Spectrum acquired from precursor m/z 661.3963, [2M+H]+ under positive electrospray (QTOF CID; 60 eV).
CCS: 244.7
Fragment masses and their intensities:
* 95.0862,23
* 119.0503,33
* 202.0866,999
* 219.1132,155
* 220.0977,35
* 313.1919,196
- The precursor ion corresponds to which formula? C38H53N4O6+
- Which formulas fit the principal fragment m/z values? 313.1919 C19H25N2O2+, 219.1132 C12H15N2O2+, 202.0866 C12H12NO2+
- Annotate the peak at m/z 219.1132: C12H15N2O2+
- Give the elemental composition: C19H26N2O3
- How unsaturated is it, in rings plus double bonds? 8
- Structural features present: amide; lactam; alcohol; benzene ring
- Output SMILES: O=C(NCC1(O)CCCCC1)c1cccc(CN2CCCC2=O)c1
